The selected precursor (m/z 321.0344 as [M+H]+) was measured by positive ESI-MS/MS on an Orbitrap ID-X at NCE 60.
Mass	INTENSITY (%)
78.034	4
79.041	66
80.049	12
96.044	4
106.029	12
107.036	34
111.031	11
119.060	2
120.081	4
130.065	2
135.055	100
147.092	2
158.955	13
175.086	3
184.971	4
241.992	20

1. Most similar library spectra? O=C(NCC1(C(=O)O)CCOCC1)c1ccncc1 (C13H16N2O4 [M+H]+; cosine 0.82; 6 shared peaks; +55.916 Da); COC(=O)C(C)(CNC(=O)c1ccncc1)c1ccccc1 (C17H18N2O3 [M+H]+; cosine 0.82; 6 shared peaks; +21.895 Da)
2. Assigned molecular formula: C13H13BrN4O
3. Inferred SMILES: c1c(Br)cnn1CC1CN(C(=O)c2ccncc2)C1
